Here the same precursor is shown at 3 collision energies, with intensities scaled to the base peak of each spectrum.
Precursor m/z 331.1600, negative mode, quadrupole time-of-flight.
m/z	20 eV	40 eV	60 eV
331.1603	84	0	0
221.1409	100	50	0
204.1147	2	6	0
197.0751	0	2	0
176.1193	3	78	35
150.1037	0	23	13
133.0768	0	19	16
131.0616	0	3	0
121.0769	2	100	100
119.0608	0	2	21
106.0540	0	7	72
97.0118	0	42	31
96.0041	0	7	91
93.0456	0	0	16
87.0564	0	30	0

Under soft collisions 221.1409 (C11H17N4O-) leads; under hard collisions 121.0769 (C7H9N2-) leads.
{"adduct": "[M-H]-", "formula": "C17H24N4OS", "smiles": "CC(C(=O)NCCc1cccs1)N1CCCC(c2ccn[nH]2)C1"}
